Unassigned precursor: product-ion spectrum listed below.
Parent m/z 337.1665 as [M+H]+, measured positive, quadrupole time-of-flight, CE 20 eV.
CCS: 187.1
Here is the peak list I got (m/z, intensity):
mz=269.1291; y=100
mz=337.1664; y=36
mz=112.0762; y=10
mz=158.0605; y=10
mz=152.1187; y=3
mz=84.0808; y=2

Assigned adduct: [M+H]+. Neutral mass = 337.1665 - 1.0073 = 336.1592 Da.
Accurate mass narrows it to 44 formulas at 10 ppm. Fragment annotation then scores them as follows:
C12H20N10S -0.3 ppm, 100%
C13H26Cl2N6 -1.1 ppm, 100%
C19H20N4O2 +1.8 ppm, 100%
C14H21ClN8 +4.3 ppm, 100%
C14H18F2N8 -9.0 ppm, 100%
Spectrum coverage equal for C19H20N4O2 and C12H20N10S. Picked C19H20N4O2, +1.8 ppm, RDBE 12.
Peak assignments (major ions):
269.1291 C16H17N2O2+, loss of C3H4N2
158.0605 C10H8NO+, loss of C9H13N3O
152.1187 C8H14N3+, loss of C11H7NO2
112.0762 C6H10NO+, loss of C13H11N3O
Fragment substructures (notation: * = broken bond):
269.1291 *CC1CCCN1C(=O)c1cc(-c2ccc(C)cc2)no1
158.0605 *c1cc(-c2ccc(C)cc2)no1
152.1187 *N1CCCC1Cn1cccn1
112.0762 *CC1CCCN1C(*)=O
The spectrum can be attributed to 3-(4-methylphenyl)-5-{2-[(1H-pyrazol-1-yl)methyl]pyrrolidine-1-carbonyl}-1,2-oxazole, C19H20N4O2, Cc1ccc(-c2cc(C(=O)N3CCCC3Cn3cccn3)on2)cc1.
